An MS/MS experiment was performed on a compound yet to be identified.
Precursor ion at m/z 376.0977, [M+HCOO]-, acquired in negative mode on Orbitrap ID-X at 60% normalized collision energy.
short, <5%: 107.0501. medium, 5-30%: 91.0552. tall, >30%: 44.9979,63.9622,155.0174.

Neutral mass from [M+HCOO]-: 376.0977 - 44.9982 = 331.0995 Da.
Elemental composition C16H17N3O3S (+1.3 ppm, RDBE 10), picked from 34 formulas within 5 ppm.
Sub-formulas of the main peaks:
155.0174 C7H7O2S-, loss of C10H11N3O3
91.0552 C7H7-, loss of C10H11N3O5S
63.9622 O2S-, loss of C17H18N3O3
Fragment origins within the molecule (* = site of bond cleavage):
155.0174 *S(=O)(=O)c1ccc(C)cc1
91.0552 *c1ccc(C)cc1
The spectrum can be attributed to 1-[(4-methylphenyl)sulfonyl]-1,2,3,4-tetrahydro-2-quinoxalinecarboxamide, C16H17N3O3S, Cc1ccc(S(=O)(=O)N2c3ccccc3NCC2C(N)=O)cc1.
